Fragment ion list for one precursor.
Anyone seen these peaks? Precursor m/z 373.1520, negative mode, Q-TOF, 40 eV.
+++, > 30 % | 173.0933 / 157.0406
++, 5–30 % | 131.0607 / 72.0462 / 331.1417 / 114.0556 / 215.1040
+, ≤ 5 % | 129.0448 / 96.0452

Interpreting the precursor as [M-H]- gives M = 373.1520 + 1.0073, i.e. 374.1593 Da.
10 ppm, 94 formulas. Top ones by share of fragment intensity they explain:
C18H22N4O5 +0.7 ppm, 100%
C11H22N10O3S -1.1 ppm, 100%
C16H24F2N4O2S +1.3 ppm, 100%
C12H23N8O4P +3.4 ppm, 100%
Parsimony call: C18H22N4O5 (+0.7 ppm, RDBE 10) beats C11H22N10O3S, which covers the fragments equally but needs more heteroatom kinds.
Diagnostic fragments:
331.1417 C16H19N4O4-, loss of ketene (C2H2O)
215.1040 C9H15N2O4-, loss of C9H6N2O
173.0933 C7H13N2O3-, loss of C11H8N2O2
157.0406 C9H5N2O-, loss of C9H16N2O4
131.0607 C8H7N2-, loss of C10H14N2O5
114.0556 C5H8NO2-, loss of C13H13N3O3
72.0462 C3H6NO-, loss of C15H15N3O4
The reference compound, CC(=O)N(CC(=O)O)CC1CN(C(=O)Cc2cn3ccccc3n2)CCO1, has the formula C18H22N4O5.
